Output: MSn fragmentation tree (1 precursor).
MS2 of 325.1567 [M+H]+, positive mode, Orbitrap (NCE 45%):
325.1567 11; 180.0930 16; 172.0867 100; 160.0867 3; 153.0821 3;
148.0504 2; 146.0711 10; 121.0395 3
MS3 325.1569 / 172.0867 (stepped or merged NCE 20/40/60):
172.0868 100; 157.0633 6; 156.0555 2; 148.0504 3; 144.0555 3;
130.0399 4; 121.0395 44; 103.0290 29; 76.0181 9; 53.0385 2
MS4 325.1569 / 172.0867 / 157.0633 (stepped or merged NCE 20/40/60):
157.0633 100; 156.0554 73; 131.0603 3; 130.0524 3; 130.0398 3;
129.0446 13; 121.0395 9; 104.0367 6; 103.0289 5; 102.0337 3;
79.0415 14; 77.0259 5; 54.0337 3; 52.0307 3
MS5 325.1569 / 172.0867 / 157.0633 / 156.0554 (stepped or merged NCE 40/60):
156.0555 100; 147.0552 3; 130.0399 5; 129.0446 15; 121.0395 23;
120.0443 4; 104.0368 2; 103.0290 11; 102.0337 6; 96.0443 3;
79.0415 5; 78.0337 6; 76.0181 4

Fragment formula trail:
C17H18FN6+, minus C7H8FN3 gives C10H10N3+, minus CH3 gives C9H7N3+, minus H gives C9H6N3+
formula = C17H17FN6
smiles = N#Cc1cccc(N2CCN(c3ncnc(C4CC4)c3F)CC2)n1
name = 6-[4-(6-Cyclopropyl-5-fluoropyrimidin-4-yl)piperazin-1-yl]pyridine-2-carbonitrile
